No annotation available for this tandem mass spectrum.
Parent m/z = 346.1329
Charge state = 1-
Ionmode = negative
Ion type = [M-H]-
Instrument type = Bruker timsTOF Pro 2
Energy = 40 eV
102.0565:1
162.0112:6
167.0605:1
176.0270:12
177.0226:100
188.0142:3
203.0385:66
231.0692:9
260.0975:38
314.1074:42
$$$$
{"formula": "C18H22ClN3O2", "smiles": "COCCC(=O)N1CCC(Nc2ccnc3cc(Cl)ccc23)CC1"}
